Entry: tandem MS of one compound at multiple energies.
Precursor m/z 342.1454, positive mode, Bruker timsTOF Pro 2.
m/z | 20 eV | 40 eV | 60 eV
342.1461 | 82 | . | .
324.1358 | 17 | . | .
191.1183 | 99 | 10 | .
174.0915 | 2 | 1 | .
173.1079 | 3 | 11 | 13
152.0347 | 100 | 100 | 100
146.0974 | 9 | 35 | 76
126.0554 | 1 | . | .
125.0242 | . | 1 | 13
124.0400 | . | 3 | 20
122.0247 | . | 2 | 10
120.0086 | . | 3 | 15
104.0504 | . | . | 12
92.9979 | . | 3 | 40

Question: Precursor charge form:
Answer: [M+H]+
Question: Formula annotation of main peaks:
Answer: 324.1358 C18H18N3O3+; 191.1183 C11H15N2O+; 173.1079 C11H13N2+; 152.0347 C7H6NO3+; 146.0974 C10H12N+; 124.0400 C6H6NO2+; 122.0247 C6H4NO2+; 120.0086 C6H2NO2+
Question: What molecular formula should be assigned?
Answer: C18H19N3O4
Question: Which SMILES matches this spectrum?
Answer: COc1cc(=O)[nH]cc1C(=O)NC1CCCN(c2ccccc2)C1=O
Question: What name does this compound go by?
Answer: 4-methoxy-6-oxo-N-(2-oxo-1-phenylpiperidin-3-yl)-1,6-dihydropyridine-3-carboxamide
